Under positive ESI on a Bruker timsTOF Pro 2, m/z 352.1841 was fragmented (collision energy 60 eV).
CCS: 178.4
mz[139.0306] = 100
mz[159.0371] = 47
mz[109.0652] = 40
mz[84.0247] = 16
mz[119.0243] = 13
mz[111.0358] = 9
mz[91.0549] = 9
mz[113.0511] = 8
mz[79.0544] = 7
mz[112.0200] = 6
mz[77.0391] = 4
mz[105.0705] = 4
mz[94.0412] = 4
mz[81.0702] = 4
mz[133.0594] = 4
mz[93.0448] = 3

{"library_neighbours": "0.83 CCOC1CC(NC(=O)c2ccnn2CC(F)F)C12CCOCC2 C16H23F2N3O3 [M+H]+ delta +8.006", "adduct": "[M+H]+", "formula": "C18H23F2N3O2", "fragments": "159.0371 C6H5F2N2O+, 139.0306 C6H4FN2O+, 109.0652 C7H9O+", "smiles": "CCc1ccc(C2CCCCCN2C(=O)c2ccnn2CC(F)F)o1"}
